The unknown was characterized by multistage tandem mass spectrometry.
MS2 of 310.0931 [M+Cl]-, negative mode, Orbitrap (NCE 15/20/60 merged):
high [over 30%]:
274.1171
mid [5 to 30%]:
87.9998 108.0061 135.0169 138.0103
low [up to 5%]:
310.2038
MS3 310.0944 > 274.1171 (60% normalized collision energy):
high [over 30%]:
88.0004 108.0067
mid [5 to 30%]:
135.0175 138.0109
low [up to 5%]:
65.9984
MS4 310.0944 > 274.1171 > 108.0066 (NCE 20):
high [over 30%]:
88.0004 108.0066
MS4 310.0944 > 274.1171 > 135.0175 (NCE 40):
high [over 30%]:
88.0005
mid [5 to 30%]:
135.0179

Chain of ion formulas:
C12H16ClF3N3O- -(ClH)-> C12H15F3N3O- -(C8H13NO)-> C4H2F3N2-
1. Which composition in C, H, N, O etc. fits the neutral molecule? C12H16F3N3O
2. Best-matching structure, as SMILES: CC(C)C1CC(NC(=O)c2[nH]ncc2C(F)(F)F)C1
